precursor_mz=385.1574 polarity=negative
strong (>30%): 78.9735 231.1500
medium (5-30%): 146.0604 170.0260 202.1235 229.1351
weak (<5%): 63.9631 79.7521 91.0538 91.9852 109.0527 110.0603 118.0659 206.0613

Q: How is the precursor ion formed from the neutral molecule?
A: [M-H]-
Q: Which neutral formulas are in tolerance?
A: C13H25ClF2N6O3 (+0.5 ppm), C14H20F6N6 (-1.8 ppm), C21H26N2O3S (-4.5 ppm), C21H23F5O (-5.8 ppm), C21H24ClFN4 (-6.9 ppm); 104 CHNOPSFCl formulas within 10 ppm
Q: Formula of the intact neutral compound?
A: C21H26N2O3S
Q: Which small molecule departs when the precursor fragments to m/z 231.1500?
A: C7H6O2S
Q: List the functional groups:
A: amide; sulfonamide; benzene ring; piperidine
Q: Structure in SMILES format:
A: Cc1ccc(CNC(=O)C2CCN(S(=O)(=O)Cc3ccccc3)CC2)cc1
Q: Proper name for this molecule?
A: N-[(4-methylphenyl)methyl]-1-phenylmethanesulfonylpiperidine-4-carboxamide
Q: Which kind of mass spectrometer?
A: Bruker timsTOF Pro 2
Q: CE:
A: 60 eV
Q: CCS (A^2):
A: 192.4
